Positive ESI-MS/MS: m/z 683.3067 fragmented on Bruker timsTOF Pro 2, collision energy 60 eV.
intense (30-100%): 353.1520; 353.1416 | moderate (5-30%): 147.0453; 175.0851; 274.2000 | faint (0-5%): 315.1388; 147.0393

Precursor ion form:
[2M+Na]+
Formula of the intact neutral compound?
C18H22N2O4
Identify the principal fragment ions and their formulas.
175.0851 C8H12N2NaO+, 147.0453 C9H7O2+
Structure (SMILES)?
C1COc2ccc(C(=O)N3CCN(C(=O)C4CCCO4)CC3)cc21
